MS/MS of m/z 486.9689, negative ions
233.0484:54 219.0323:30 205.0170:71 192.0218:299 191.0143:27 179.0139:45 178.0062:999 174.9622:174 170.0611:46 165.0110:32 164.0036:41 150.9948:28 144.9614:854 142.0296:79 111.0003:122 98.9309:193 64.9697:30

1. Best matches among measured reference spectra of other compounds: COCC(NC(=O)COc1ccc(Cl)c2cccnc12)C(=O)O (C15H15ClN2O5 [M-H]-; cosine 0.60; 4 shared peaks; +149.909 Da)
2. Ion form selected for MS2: [M-H]-
3. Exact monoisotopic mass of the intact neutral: 487.9767
4. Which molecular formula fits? C19H15Cl3N2O5S
5. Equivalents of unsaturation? 12
6. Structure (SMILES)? O=C(O)c1cc2c(Cl)c(N3CCN(S(=O)(=O)c4c(Cl)cccc4Cl)CC3)ccc2o1
7. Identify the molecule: Vonafexor
8. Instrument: Orbitrap ID-X
9. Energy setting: NCE 60
